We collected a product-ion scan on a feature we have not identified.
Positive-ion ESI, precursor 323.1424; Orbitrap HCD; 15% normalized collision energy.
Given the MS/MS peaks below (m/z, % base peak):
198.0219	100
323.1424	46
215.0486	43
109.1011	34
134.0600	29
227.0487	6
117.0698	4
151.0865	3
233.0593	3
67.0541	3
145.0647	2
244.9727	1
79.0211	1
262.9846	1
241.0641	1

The [M+H]+ assignment implies a neutral mass of 323.1424 - 1.0073 = 322.1351 Da.
There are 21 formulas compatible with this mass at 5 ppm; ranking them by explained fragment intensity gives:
C16H22N2O3S 0.0 ppm, 98%
C14H16F2N6O -0.8 ppm, 97%
C14H24F2N2S2 +0.7 ppm, 81%
C24H18O -2.0 ppm, 40%
C16H19F5O -1.5 ppm, 39%
The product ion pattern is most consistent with C16H22N2O3S (mass error 0.0 ppm, RDBE 7).
Peak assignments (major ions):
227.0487 C9H11N2O3S+, loss of C7H12
215.0486 C8H11N2O3S+, loss of C8H12
198.0219 C8H8NO3S+, loss of C8H15N
134.0600 C8H8NO+, loss of C8H15NO2S
109.1011 C8H13+, loss of C8H10N2O3S
Give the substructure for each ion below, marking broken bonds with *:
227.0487 *C(*)NC(=O)c1cccc(CS(N)(=O)=O)c1
215.0486 *NC(=O)c1cccc(CS(N)(=O)=O)c1
198.0219 *C(=O)c1cccc(CS(N)(=O)=O)c1
134.0600 *Cc1cccc(C(=O)N*)c1
Assigned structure NS(=O)(=O)Cc1cccc(C(=O)NC2CC23CCCCC3)c1; molecular formula C16H22N2O3S.
